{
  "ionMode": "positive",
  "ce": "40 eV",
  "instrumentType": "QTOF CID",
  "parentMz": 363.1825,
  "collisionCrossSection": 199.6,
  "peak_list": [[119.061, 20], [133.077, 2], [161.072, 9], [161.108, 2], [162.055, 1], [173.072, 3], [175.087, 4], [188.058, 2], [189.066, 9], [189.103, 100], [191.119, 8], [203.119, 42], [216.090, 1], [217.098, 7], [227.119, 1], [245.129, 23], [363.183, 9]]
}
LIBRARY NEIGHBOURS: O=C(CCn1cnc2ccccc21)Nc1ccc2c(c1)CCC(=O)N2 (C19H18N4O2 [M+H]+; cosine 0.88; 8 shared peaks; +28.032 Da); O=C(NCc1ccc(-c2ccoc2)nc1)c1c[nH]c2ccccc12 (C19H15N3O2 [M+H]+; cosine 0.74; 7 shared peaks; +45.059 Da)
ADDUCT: [M+H]+
FORMULA: C21H22N4O2
FRAGMENTS: 245.129 C14H17N2O2+; 217.098 C12H13N2O2+; 203.119 C12H15N2O+; 191.119 C11H15N2O+; 189.103 C11H13N2O+; 189.066 C10H9N2O2+; 161.072 C9H9N2O+; 119.061 C7H7N2+
GROUPS: amide, lactam, benzene ring, imidazole
SMILES: CCN1C(=O)CCc2cc(NC(=O)CCn3cnc4ccccc43)ccc21
